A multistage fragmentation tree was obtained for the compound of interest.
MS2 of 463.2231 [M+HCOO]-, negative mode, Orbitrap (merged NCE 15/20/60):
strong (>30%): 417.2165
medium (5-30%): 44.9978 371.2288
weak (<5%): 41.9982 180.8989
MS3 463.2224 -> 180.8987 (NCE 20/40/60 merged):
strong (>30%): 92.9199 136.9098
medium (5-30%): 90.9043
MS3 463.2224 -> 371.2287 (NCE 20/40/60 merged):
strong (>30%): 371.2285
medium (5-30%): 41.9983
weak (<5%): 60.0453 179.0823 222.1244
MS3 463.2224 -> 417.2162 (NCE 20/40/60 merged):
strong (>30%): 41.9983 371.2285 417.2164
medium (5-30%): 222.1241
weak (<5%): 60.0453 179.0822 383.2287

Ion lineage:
C19H35N4O7S- -(C2H4O2S)-> C17H31N4O5-
C19H35N4O7S- -(CH2O2)-> C18H33N4O5S-
1. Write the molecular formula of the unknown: C18H34N4O5S
2. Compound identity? Biotin-PEG3-Amine
3. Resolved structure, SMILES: NCCOCCOCCOCCNC(=O)CCCCC1SCC2NC(=O)NC21
